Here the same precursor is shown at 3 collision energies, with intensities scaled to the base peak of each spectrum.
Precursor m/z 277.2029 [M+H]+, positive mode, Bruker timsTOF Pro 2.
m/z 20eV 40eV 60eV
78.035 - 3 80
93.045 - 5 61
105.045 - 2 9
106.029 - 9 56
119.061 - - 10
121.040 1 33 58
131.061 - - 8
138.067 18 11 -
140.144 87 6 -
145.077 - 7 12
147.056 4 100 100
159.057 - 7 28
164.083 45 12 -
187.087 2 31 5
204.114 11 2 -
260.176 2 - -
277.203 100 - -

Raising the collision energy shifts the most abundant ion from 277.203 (C15H25N4O+) to 147.056 (C8H7N2O+).
Fragments: 204.114 C11H14N3O+, 187.087 C11H11N2O+, 164.083 C8H10N3O+, 159.057 C9H7N2O+, 147.056 C8H7N2O+, 145.077 C9H9N2+, 140.144 C9H18N+, 138.067 C6H8N3O+
Formula: C15H24N4O
Smiles: CC1(C)CC(Nc2ncccc2C(N)=O)CC(C)(C)N1
